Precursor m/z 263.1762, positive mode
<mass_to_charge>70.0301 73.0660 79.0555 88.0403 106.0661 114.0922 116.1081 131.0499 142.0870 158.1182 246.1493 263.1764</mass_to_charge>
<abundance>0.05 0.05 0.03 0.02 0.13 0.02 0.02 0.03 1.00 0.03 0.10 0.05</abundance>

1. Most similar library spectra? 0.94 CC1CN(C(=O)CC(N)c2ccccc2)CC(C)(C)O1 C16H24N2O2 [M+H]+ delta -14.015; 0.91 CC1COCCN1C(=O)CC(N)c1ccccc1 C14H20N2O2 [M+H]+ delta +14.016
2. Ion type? [M+H]+
3. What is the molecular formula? C15H22N2O2
4. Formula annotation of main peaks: 246.1493 C15H20NO2+, 142.0870 C7H12NO2+, 106.0661 C7H8N+
5. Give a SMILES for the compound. CC1(C)CN(C(=O)CC(N)c2ccccc2)CCO1
6. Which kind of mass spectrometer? Bruker timsTOF Pro 2
7. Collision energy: stepped 20/40/60 eV
8. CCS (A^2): 166.6
